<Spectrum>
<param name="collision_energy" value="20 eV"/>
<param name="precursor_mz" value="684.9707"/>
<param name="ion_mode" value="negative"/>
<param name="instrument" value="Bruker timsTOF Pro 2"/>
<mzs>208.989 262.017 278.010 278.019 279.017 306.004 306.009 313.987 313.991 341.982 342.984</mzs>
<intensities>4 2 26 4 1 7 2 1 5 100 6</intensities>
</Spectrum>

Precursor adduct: [2M-H]-. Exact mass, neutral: 342.9893. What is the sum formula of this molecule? C11H9ClF3NO4S.
